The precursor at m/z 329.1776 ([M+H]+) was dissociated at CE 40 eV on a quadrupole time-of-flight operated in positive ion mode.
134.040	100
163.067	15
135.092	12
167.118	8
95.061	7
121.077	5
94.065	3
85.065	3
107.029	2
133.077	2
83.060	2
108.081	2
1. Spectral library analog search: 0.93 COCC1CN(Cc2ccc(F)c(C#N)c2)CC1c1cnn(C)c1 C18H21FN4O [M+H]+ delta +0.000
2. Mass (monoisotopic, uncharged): 328.1699
3. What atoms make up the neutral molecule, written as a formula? C18H21FN4O
4. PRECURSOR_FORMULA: C18H22FN4O+
5. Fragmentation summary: 163.067 C9H8FN2+; 135.092 C8H11N2+; 134.040 C8H5FN+
6. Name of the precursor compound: 4-fluoro-3-{[(3S,4R)-3-(methoxymethyl)-4-(1-methyl-1H-pyrazol-4-yl)pyrrolidin-1-yl]methyl}benzonitrile
7. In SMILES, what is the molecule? COCC1CN(Cc2cc(C#N)ccc2F)CC1c1cnn(C)c1
